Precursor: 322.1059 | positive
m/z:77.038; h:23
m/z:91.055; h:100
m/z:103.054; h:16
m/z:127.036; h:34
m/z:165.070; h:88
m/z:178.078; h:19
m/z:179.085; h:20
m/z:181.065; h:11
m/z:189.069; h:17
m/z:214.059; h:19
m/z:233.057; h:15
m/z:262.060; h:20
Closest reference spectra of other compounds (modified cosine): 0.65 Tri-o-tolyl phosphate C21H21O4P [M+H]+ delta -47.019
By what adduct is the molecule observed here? [M+H-CH3OH]+
Give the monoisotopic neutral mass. 353.1239
Which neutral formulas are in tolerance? C18H18F3NO3 (+2.7 ppm), C12H19F3N5O2P (+5.6 ppm), C13H21F2N3O4S (+7.8 ppm); 76 CHNOPSFCl formulas within 10 ppm
Neutral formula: C18H18F3NO3
Annotation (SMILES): COCc1cccc(CNC(=O)COc2ccc(C(F)(F)F)cc2)c1
MS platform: Bruker timsTOF Pro 2
Collision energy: 60 eV
Collision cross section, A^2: 169.4
